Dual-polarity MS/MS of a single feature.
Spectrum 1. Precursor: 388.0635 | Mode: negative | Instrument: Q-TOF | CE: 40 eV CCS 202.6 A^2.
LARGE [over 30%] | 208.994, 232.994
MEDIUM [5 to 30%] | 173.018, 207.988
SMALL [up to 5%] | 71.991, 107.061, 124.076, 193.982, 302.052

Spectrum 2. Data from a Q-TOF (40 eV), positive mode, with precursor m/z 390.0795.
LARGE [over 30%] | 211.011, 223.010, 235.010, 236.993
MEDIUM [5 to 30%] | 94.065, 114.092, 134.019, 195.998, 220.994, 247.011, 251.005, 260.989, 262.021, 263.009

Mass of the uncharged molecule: 389.0708 from 388.0635 as [M-H]-; 389.0722 from 390.0795 as [M+H]+.
Question: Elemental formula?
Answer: C17H16ClN5O2S
Question: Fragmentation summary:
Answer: from the [M+H]+ precursor, 220.994 C10H6ClN2S+, 211.011 C9H8ClN2S+, 195.998 C9H7ClNS+
Question: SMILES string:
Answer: CC1(Cn2cc(C(=O)Nc3nc(-c4ccccc4Cl)cs3)nn2)COC1
Question: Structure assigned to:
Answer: N-[4-(2-chlorophenyl)-1,3-thiazol-2-yl]-1-[(3-methyloxetan-3-yl)methyl]-1H-1,2,3-triazole-4-carboxamide
